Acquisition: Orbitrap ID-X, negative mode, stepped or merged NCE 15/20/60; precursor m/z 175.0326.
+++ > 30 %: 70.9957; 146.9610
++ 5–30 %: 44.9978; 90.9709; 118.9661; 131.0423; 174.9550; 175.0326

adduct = [M-H]-
formula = C6H6F2N2O2
smiles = Cc1cc(C(=O)O)nn1C(F)F
